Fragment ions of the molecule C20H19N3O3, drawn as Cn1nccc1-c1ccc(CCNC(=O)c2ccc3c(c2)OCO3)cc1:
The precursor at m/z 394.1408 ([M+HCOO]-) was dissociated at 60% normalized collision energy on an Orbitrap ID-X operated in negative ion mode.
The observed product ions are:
[44.9979,100] = CHO2- / [156.0695,6] = C10H8N2- / [171.0930,10] = C11H11N2-
